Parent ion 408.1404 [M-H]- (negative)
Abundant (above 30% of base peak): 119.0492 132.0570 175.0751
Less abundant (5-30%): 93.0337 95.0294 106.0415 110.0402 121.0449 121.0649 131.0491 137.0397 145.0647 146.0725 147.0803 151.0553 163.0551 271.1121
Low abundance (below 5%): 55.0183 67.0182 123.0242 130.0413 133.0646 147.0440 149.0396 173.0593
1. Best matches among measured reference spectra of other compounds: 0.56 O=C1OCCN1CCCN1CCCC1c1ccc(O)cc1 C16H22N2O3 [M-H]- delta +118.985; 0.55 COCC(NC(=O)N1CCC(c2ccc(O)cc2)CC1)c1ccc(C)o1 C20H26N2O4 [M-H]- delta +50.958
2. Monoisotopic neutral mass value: 409.1489
3. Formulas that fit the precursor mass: C11H24Cl2F3N9 (-1.7 ppm), C17H29FNO5PS (-2.8 ppm), C24H21F2NO3 (-3.1 ppm); 73 CHNOPSFCl formulas within 5 ppm
4. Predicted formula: C24H21F2NO3
5. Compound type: Organoheterocyclic compounds > Lactams > Beta lactams
6. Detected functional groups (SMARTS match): lactam; phenol; alcohol; benzene ring; aryl fluoride
7. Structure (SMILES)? O=C1C(CCC(O)c2ccc(F)cc2)C(c2ccc(O)cc2)N1c1ccc(F)cc1
8. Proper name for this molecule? 1-(4-Fluorophenyl)-3-(3-(4-fluorophenyl)-3-hydroxypropyl)-4-(4-hydroxyphenyl)azetidin-2-one
9. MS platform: Orbitrap ID-X
10. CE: NCE 60
